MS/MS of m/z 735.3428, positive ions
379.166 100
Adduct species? [2M+Na]+. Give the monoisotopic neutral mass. 356.1770. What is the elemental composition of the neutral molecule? C17H28N2O4S. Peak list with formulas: 379.166 C17H28N2NaO4S+. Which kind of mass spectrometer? Bruker timsTOF Pro 2. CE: 20 eV. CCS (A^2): 268.1.
